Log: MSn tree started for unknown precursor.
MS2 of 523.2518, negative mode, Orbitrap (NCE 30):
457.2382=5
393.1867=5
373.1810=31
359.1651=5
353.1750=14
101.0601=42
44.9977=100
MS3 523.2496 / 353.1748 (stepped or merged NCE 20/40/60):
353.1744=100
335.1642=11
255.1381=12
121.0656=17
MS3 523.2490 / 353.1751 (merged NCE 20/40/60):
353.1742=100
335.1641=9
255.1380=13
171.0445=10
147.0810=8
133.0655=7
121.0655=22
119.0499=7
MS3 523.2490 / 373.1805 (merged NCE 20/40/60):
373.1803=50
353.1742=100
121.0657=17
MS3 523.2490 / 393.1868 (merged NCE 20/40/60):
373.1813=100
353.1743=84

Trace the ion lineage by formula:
C28H37F2O7-, minus C6H12F2O3 gives C22H25O4-
C28H37F2O7-, minus C6H12F2O3 gives C22H25O4-
C28H37F2O7-, minus C3H11FO4 gives C25H26FO3-
Question: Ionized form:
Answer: [M+HCOO]-
Question: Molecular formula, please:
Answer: C27H36F2O5
Question: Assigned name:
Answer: diflucortolone valerate
Question: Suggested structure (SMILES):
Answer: CCCCC(=O)OCC(=O)C1C(C)CC2C3CC(F)C4=CC(=O)C=CC4(C)C3(F)C(O)CC21C
